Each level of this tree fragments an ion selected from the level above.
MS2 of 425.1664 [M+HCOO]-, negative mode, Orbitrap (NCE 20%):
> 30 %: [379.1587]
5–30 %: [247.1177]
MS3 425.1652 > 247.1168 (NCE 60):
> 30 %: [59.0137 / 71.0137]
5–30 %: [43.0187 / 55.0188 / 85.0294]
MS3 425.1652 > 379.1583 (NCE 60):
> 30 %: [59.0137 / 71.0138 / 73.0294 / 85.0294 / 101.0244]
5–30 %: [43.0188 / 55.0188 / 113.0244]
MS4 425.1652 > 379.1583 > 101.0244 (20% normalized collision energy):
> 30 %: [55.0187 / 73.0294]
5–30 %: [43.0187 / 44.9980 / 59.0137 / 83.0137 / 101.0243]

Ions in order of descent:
C17H29O12- -(C6H10O6)-> C11H19O6-
C17H29O12- -(CH2O2)-> C16H27O10- -(C12H22O7)-> C4H5O3-
1. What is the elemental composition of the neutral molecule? C16H28O10
2. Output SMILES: C=CC(C)(C)OC1OC(COC2OCC(O)(CO)C2O)C(O)C(O)C1O
3. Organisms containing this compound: Glehnia littoralis
